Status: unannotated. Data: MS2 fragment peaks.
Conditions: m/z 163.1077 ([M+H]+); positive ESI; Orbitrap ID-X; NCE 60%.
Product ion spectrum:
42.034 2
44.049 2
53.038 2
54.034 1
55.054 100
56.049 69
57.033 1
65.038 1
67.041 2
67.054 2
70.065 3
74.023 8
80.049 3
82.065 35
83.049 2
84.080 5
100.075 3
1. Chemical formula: C6H14N2O3
2. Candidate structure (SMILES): NCC(O)CCC(N)C(=O)O
3. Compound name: 5-hydroxylysine
